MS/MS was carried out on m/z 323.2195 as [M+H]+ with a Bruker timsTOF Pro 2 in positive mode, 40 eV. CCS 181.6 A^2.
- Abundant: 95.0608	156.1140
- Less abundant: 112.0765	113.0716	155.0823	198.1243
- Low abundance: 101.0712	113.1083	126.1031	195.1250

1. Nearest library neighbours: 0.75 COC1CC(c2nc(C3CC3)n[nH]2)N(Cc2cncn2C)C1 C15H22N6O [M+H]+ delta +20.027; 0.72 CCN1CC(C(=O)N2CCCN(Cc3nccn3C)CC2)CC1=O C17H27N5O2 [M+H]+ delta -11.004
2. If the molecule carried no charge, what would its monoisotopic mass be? 322.2117
3. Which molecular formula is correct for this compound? C15H26N6O2
4. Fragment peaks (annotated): 156.1140 C7H14N3O+, 113.0716 C5H9N2O+, 95.0608 C5H7N2+
5. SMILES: C(C)(=O)N1CCN(CCNC(=O)N(C)Cc2cnn(C)c2)CC1
